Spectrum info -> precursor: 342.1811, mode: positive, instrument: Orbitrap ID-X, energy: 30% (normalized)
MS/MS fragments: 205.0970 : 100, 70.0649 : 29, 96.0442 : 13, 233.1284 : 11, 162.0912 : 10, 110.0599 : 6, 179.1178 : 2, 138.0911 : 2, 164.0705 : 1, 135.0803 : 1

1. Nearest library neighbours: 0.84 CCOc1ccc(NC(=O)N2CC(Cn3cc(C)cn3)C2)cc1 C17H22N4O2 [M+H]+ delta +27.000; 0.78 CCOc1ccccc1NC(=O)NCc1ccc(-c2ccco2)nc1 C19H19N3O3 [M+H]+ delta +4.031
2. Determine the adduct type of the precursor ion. [M+H]+
3. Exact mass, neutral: 341.1739
4. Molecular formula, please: C19H23N3O3
5. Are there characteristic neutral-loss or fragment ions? 70.0649 = pyrrolinium (proline/pyrrolidine immonium)
6. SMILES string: CCOc1ccccc1NC(=O)N1CCC(Oc2ccc(C)cn2)C1
